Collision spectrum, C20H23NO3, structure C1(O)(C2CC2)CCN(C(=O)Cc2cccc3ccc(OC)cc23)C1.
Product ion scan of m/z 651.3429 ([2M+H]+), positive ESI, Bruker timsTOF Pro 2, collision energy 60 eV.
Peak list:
81.070,4 93.069,2 110.097,100 171.081,39 308.165,9
Collision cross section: 248.8
